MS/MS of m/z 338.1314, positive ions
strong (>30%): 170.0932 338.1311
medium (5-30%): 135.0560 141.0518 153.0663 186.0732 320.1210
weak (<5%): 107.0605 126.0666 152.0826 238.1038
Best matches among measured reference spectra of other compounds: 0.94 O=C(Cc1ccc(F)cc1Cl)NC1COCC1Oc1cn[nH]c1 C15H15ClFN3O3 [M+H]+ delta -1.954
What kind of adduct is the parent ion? [M+H]+
Top-ranked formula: C16H17F2N3O3
What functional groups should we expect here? amide, benzene ring, pyrazole, aryl fluoride
SMILES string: Cc1cc(F)c(CC(=O)NC2COCC2Oc2cn[nH]c2)cc1F
Name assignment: 2-(2,5-difluoro-4-methylphenyl)-N-[(3S,4S)-4-(1H-pyrazol-4-yloxy)oxolan-3-yl]acetamide
Instrument: Bruker timsTOF Pro 2
CE: 20 eV
Collision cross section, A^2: 171.5
